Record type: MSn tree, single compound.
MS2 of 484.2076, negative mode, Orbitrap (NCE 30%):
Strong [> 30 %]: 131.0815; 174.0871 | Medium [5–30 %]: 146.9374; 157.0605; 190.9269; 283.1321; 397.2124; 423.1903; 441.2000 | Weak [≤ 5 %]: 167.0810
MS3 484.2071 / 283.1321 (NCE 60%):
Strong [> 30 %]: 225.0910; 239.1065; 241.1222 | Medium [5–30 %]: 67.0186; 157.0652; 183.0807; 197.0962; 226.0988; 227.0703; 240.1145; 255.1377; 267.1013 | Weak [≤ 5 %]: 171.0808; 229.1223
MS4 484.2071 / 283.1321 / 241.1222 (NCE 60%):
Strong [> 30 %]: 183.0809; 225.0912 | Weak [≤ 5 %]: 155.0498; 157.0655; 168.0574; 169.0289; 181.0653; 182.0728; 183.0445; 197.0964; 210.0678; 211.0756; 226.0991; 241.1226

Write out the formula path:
C25H30N3O7-, minus C7H11N3O4 gives C18H19O3-, minus C2H2O gives C16H17O2-
So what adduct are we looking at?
[M-H]-
Anyone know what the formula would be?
C25H31N3O7
Compound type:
Phenylpropanoids and polyketides > Coumarins and derivatives
Any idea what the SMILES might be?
c1(C(C)(C)C)coc2c(C)c3oc(=O)c(CC(=O)NC(CCCNC(N)=O)C(=O)O)c(C)c3cc12
What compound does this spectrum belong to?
EiM07-29236
